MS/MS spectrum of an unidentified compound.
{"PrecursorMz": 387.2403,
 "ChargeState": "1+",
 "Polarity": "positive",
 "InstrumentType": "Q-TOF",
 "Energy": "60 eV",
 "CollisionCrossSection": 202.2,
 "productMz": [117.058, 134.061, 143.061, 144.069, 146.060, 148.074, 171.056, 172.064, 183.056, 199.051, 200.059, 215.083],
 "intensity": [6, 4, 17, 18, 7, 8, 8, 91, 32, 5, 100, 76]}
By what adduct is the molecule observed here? [M+H]+. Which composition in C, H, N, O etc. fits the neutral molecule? C21H30N4O3. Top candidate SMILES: COc1ccccc1-n1ncc(C(=O)N2CCN(CC(C)(C)O)CC2C)c1C.
